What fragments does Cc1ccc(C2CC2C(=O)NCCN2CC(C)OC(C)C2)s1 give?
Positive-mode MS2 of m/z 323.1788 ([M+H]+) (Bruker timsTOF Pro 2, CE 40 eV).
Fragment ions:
MZ	137.0424	208.0800	165.0380	150.0151	149.0312	132.0578	164.0533	147.0267	103.0547	142.1232	163.0455	111.0272	193.0563	97.0109	131.0496
Rel. Int.	100	47	12	10	7	5	5	5	5	5	4	4	3	3	2
annotation	C8H9S+	C11H14NOS+	C9H9OS+	C8H6OS+	C8H7NS+	-	C9H10NS+	C9H7S+	-	C8H16NO+	C9H9NS+	C6H7S+	C10H11NOS+	C5H5S+	-
